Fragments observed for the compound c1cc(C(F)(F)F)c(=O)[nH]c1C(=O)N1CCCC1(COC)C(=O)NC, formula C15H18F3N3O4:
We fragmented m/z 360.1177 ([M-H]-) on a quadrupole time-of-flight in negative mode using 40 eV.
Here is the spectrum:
94.0100,3; 94.9940,2; 114.0159,6 <C5H2F2N->; 142.0113,34 <C6H2F2NO->; 162.0172,100 <C6H3F3NO->
